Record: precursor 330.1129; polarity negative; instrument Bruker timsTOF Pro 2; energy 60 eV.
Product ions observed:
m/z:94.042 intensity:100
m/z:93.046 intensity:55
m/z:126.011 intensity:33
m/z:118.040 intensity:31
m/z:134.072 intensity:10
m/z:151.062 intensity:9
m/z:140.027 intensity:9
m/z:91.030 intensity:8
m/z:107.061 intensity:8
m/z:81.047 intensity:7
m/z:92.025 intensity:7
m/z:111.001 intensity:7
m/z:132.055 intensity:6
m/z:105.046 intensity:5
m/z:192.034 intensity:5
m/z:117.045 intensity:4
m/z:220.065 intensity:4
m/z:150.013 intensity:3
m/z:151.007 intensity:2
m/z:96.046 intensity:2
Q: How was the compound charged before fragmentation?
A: [M-H]-
Q: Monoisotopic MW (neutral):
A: 331.1200
Q: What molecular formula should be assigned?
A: C16H18ClN5O
Q: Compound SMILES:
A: CNC(=O)c1ccc(NC2CCN(c3ccc(Cl)cc3)C2)nn1
Q: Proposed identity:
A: 6-{[1-(4-chlorophenyl)pyrrolidin-3-yl]amino}-N-methylpyridazine-3-carboxamide
